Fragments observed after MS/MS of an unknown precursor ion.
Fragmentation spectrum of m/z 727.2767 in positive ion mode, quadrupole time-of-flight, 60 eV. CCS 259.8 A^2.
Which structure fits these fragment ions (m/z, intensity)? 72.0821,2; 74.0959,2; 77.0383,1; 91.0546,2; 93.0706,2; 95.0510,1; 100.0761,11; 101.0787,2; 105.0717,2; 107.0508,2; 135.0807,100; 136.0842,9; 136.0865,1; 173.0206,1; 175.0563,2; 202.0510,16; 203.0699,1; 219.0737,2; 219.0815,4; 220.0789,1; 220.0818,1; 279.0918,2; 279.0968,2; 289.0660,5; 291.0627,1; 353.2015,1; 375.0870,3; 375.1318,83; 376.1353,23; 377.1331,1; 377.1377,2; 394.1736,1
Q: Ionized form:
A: [2M+Na]+
Q: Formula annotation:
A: C20H20N2O4
Q: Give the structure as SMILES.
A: COc1ccccc1C(C)NC(=O)c1cccc(N2C(=O)CCC2=O)c1
